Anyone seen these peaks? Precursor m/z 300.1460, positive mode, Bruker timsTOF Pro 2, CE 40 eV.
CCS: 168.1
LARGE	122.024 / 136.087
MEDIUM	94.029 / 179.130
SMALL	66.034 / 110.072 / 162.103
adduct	[M+H]+
formula	C15H17N5O2
smiles	c1cc(=O)[nH]cc1C(=O)N1CCN(c2nccc(C)n2)CC1
name	5-[4-(4-methylpyrimidin-2-yl)piperazine-1-carbonyl]-1,2-dihydropyridin-2-one
